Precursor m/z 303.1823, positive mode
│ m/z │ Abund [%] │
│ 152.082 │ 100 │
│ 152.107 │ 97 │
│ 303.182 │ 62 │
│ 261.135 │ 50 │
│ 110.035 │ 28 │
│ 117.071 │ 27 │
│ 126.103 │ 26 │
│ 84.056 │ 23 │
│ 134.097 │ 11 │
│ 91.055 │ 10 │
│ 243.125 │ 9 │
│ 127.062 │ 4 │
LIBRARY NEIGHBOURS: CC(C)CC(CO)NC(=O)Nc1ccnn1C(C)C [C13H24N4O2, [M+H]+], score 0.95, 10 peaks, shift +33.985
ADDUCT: [M+H]+
CANDIDATE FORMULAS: C11H25F3N4S (-0.6 ppm), C16H22N4O2 (+2.5 ppm), C11H22F4N4O (+6.8 ppm), C11H20F2N8 (-9.5 ppm); 16 CHNOPSFCl formulas within 10 ppm
FORMULA: C16H22N4O2
DIAGNOSTIC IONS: 91.055 = benzyl/tropylium
SMILES: CC(C)n1nccc1NC(=O)NC(CO)Cc1ccccc1
INSTRUMENT: Bruker timsTOF Pro 2
COLLISION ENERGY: 20 eV
CCS: 171.6
